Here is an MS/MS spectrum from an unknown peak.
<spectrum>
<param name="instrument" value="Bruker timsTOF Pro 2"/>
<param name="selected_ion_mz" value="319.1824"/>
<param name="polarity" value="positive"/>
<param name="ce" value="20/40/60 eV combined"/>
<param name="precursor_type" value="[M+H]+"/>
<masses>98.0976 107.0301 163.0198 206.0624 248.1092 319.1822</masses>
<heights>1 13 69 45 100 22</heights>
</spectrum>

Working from [M+H]+: M = 319.1824 - 1.0073 = 318.1751 Da.
Taking C18H23FN2O2 from the 25 candidates at 10 ppm (+2.4 ppm error, RDBE 8).
Main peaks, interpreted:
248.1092 C14H15FNO2+, loss of pyrrolidine (C4H9N)
206.0624 C11H9FNO2+, loss of C7H15N
163.0198 C9H4FO2+, loss of C9H20N2
107.0301 C7H4F+, loss of C11H20N2O2
Answer: C18H23FN2O2, CCCN(CCN1CCCC1)C(=O)c1cc2cccc(F)c2o1
